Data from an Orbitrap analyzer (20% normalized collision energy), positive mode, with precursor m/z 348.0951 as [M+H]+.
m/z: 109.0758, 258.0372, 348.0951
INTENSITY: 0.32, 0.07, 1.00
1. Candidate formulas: C22H15ClFN (+0.3 ppm), C17H12F3N3O2 (-1.0 ppm), C14H21NO5S2 (+4.9 ppm); 46 CHNOPSFCl formulas within 5 ppm
2. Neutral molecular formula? C17H12F3N3O2
3. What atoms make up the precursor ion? C17H13F3N3O2+
4. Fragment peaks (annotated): 109.0758 C6H9N2+
5. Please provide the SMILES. Cc1ccnc(NC(=O)c2c[nH]c3c(C(F)(F)F)cccc3c2=O)c1
6. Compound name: 4-hydroxy-N-(4-methylpyridin-2-yl)-8-(trifluoromethyl)quinoline-3-carboxamide
